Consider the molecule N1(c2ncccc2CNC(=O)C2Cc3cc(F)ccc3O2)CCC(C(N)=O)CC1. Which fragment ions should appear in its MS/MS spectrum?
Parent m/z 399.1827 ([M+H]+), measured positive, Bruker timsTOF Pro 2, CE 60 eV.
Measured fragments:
dominant, over 30%: m/z 173.108
intermediate, 5 to 30%: m/z 92.050 107.061 108.069 109.076 110.061 121.077 145.077
